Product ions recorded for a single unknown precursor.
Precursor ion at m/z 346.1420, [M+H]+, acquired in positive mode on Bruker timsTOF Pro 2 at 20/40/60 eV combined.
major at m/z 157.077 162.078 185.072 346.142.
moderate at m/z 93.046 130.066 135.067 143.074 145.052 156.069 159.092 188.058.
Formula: C18H15N7O
Smiles: C(NC(=O)Nc1cccnc1-n1cncn1)c1ccnc2ccccc12
Name: 3-[(quinolin-4-yl)methyl]-1-[2-(1H-1,2,4-triazol-1-yl)pyridin-3-yl]urea
